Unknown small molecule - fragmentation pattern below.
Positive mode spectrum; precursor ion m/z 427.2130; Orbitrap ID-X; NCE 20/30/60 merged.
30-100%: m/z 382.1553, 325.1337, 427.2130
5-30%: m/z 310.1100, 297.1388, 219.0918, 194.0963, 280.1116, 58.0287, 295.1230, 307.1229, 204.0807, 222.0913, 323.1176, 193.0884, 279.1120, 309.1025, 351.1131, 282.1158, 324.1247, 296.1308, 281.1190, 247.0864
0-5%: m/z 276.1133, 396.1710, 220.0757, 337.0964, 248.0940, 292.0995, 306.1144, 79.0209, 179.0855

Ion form [M+H]+; neutral M computed as 427.2130 - 1.0073 = 426.2057.
Within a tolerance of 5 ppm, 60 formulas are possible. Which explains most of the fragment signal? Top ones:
C17H28FN8O2P +0.1 ppm, 80%
C26H26N4O2 +0.3 ppm, 97%
C18H30N6O4S +1.9 ppm, 81%
Assigned: C26H26N4O2; ppm error +0.3; rings + double bonds 16.
Diagnostic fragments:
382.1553 C24H20N3O2+, loss of dimethylamine or ethylamine (C2H7N)
325.1337 C22H17N2O+, loss of C4H10N2O
310.1100 C21H14N2O+, loss of C5H13N2O
297.1388 C21H17N2+, loss of C5H10N2O2
219.0918 C15H11N2+, loss of C11H16N2O2
194.0963 C14H12N+, loss of C12H15N3O2
58.0287 C2H4NO+, loss of C24H23N3O
Fragments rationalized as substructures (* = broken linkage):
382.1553 *Cc1cccc(N=C(c2ccccc2)c2c(O)[nH]c3cc(C(=O)NC)ccc23)c1
325.1337 *Cc1cccc(N=C(c2ccccc2)c2c(O)[nH]c3cc(*)ccc23)c1
310.1100 *c1cccc(N=C(c2ccccc2)c2c(O)[nH]c3cc(*)ccc23)c1
194.0963 *Cc1cccc(N=C(*)c2ccccc2)c1
Answer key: MEK inhibitor (C26H26N4O2); SMILES N(C)C(=O)c1ccc2c(C(=Nc3cccc(CN(C)C)c3)c3ccccc3)c(O)[nH]c2c1
Compound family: Organoheterocyclic compounds > Indoles and derivatives > Indolecarboxylic acids and derivatives
